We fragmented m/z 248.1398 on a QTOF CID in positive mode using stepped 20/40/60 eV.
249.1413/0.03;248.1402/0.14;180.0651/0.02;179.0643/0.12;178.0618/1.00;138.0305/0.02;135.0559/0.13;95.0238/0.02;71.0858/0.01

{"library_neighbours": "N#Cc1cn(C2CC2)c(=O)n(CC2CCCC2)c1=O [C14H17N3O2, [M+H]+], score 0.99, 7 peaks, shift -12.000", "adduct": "[M+H]+", "candidate_formulas": "C13H17N3O2 (+1.8 ppm), C10H18FN3O3 (-2.8 ppm), C12H22ClNO2 (-5.6 ppm), C8H17F4N3O (+7.1 ppm); 6 CHNOPSFCl formulas within 10 ppm", "formula": "C13H17N3O2", "smiles": "CC(C)CCn1c(=O)c(C#N)cn(C2CC2)c1=O"}
